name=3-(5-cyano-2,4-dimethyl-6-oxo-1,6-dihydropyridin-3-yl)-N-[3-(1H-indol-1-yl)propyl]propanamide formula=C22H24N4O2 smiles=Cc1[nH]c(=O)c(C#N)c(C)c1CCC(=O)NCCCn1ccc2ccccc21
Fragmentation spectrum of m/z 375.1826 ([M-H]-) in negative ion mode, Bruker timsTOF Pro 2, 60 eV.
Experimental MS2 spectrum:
Strong | 116.051 [C8H6N-]
Medium | 147.056 [C8H7N2O-], 159.056 [C9H7N2O-], 160.064 [C9H8N2O-]
